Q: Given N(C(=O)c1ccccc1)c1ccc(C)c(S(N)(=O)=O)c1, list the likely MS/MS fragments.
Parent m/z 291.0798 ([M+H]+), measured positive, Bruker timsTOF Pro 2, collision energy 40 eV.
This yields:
77.0385 35
79.0542 22
104.0497 3
105.0339 100
107.0496 10
115.0541 3
132.0450 5
165.0689 5
167.0729 9
180.0824 3
181.0876 2
182.0975 3
195.0690 5
210.0914 21
Collision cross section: 170.1
